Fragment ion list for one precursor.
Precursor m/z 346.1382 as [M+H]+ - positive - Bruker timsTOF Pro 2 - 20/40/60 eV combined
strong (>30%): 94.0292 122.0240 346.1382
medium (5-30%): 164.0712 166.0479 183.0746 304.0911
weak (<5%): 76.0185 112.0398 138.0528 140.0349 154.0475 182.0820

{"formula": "C15H18F3N3O3", "groups": "amide; pyridine; pyrrolidine; trifluoromethyl", "name": "(3S,4S)-1-[5-(propan-2-yloxy)pyridine-2-carbonyl]-4-(trifluoromethyl)pyrrolidine-3-carboxamide", "smiles": "CC(C)Oc1ccc(C(=O)N2CC(C(N)=O)C(C(F)(F)F)C2)nc1"}
